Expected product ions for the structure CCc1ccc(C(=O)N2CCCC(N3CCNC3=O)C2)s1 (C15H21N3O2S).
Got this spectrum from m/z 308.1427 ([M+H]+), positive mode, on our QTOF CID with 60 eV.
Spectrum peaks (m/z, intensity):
mz,intensity
139.0217,100
123.9980,38
111.0267,13
99.0552,2
96.0030,37
94.9953,3
78.0462,7
77.0388,15
69.9874,2
67.0545,6
